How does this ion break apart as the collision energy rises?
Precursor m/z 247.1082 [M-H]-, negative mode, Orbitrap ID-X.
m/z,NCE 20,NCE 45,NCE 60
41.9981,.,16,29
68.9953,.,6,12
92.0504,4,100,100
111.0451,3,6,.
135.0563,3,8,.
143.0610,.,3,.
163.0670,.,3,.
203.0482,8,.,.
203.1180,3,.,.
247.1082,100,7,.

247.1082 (C13H15N2O3-) is most intense at low collision energy but is overtaken by 92.0504 (C6H6N-) at high collision energy.
FRAGMENTS	92.0504 C6H6N-; 41.9981 CNO-
FORMULA	C13H16N2O3
SMILES	Cc1ccc(C(=O)NC2CCC(C(=O)O)C2)cn1
